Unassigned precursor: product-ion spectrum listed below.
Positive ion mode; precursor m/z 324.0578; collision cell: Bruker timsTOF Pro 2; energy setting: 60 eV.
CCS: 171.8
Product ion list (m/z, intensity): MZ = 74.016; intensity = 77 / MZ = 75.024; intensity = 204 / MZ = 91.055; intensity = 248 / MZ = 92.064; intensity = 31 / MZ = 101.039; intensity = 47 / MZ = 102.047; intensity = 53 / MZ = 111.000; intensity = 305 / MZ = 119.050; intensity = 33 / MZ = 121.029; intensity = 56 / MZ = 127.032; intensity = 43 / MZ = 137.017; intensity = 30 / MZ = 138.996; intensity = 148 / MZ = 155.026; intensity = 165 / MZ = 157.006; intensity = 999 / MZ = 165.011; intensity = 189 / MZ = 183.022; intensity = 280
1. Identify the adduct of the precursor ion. [M+H]+
2. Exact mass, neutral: 323.0495
3. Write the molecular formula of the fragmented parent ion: C14H15ClN3O2S+
4. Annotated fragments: 155.026 C8H8ClO+; 121.029 C7H5O2+; 111.000 C4H3N2S+; 102.047 C8H6+; 101.039 C8H5+; 91.055 C7H7+; 75.024 C6H3+; 74.016 C6H2+
5. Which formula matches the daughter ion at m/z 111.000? C4H3N2S+
6. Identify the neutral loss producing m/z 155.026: C6H7N3OS
7. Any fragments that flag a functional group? 91.055 = benzyl/tropylium
8. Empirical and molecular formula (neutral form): C14H14ClN3O2S
9. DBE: 9
10. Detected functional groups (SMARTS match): aniline nitrogen, thioether, benzene ring, pyrimidine, aryl chloride
11. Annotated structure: Cc1cc(N)nc(SCc2cc(Cl)c3c(c2)OCCO3)n1
